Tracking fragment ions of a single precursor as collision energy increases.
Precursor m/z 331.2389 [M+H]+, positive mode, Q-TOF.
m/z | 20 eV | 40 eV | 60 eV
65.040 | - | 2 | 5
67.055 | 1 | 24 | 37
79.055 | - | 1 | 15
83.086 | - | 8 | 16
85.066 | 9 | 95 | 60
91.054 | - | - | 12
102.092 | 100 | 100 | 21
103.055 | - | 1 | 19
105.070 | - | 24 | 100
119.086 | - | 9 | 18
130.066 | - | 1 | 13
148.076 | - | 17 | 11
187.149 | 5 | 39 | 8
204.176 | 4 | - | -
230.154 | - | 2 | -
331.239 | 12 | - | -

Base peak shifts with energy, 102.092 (C5H12NO+) first, then 105.070 (C8H9+) at the top of the ramp.
1. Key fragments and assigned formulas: 187.149 C14H19+, 148.076 C9H10NO+, 130.066 C9H8N+, 119.086 C9H11+, 105.070 C8H9+, 103.055 C8H7+, 102.092 C5H12NO+, 91.054 C7H7+
2. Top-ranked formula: C20H30N2O2
3. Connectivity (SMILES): O=C(NCCc1ccc(C2CCCCC2)cc1)NC1CCOCC1
